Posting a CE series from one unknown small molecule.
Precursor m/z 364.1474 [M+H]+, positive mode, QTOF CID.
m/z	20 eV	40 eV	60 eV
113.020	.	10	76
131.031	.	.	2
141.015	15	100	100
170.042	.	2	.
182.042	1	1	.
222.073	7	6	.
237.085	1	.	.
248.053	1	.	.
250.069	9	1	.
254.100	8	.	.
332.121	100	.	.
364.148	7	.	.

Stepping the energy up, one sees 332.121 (C17H16F2N3O2+) lose its lead to 141.015 (C7H3F2O+).
Question: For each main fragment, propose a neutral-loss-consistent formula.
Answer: 332.121 C17H16F2N3O2+, 141.015 C7H3F2O+, 113.020 C6H3F2+
Question: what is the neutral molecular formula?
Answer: C18H19F2N3O3
Question: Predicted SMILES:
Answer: COC1(c2nc(C3CC3)no2)CCN(C(=O)c2cc(F)cc(F)c2)CC1
